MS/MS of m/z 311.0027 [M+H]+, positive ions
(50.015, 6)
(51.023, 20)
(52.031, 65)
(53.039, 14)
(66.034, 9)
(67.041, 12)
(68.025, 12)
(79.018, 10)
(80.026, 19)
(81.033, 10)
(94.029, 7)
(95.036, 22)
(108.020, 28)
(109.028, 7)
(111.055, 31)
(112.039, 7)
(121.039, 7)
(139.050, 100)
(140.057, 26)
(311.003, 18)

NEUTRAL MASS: 309.9953
FORMULA: C12H11BrN2O3
FRAGMENTS: 139.050 C6H7N2O2+, 111.055 C5H7N2O+, 52.031 C4H4+
GROUPS: amide; benzene ring; furan; aryl bromide
SMILES: c1ccc(Br)c(OCc2ccc(C(=O)NN)o2)c1
INSTRUMENT: Orbitrap ID-X, MSn scans merged into one pseudo-MS2
COLLISION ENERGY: NCE 15/20/40/60 merged
